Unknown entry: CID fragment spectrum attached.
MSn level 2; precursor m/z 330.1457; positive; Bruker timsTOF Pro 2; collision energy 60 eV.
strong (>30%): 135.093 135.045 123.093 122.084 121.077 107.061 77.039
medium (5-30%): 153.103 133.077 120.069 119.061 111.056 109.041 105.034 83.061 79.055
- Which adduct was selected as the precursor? [M+H]+
- formula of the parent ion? C17H20N3O4+
- The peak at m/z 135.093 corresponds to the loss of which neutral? C9H9NO4
- Empirical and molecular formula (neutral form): C17H19N3O4
- What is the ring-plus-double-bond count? 10
- Can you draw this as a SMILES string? Cn1ccnc1C1OCCC1C(=O)NCc1cccc2c1OCO2
